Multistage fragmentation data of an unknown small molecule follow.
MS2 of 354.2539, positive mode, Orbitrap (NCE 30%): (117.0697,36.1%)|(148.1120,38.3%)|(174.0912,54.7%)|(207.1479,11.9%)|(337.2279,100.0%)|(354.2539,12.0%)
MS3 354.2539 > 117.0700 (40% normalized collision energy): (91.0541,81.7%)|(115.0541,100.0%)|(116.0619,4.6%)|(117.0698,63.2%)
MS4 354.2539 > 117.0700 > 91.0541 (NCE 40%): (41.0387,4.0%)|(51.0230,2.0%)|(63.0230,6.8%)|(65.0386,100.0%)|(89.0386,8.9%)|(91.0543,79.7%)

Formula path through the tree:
C22H32N3O+ -(C13H23N3O)-> C9H9+ -(C2H2)-> C7H7+
ADDUCT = [M+H]+
FORMULA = C22H31N3O
SMILES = CN(C(=O)NCC1(N)C2CC3CC(C2)CC1C3)C1Cc2ccccc2C1
